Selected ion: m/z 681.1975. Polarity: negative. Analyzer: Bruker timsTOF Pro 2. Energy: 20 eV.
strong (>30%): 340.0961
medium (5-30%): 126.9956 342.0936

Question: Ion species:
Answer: [2M-H]-
Question: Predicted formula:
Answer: C16H20ClNO5
Question: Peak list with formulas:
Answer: 340.0961 C16H19ClNO5-; 126.9956 C6H4ClO-
Question: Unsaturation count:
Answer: 7
Question: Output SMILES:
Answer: O=C(O)CCN(C(=O)COc1ccccc1Cl)C1CCOCC1
